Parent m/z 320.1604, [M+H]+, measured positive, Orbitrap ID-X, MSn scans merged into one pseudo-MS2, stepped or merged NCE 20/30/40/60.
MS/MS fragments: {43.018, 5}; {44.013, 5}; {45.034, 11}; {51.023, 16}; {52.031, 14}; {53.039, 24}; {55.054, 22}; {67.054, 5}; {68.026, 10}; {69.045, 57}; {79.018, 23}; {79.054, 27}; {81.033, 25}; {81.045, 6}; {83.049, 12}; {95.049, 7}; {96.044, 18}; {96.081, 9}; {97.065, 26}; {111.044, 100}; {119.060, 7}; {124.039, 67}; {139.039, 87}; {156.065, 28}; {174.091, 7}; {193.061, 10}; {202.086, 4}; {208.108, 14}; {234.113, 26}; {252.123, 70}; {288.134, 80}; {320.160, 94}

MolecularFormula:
C16H21N3O4
Which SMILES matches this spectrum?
COCc1ccc(C(=O)NC2CC(Cn3ccnc3)CC2O)o1
